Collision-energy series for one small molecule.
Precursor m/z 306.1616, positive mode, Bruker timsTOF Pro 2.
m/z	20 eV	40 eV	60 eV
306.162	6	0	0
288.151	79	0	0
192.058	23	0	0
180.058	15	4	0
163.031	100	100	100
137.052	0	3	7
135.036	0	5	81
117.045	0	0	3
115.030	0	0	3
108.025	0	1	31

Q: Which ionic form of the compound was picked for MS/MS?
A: [M+H]+
Q: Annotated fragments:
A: 288.151 C16H19FN3O+; 192.058 C9H7FN3O+; 180.058 C8H7FN3O+; 163.031 C8H4FN2O+; 135.036 C7H4FN2+
Q: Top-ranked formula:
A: C16H20FN3O2
Q: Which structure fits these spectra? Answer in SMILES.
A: O=C(NCCC1CCCCC1O)c1ccc2[nH]cnc2c1F
Q: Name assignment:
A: rac-4-fluoro-N-{2-[(1R,2R)-2-hydroxycyclohexyl]ethyl}-1H-1,3-benzodiazole-5-carboxamide
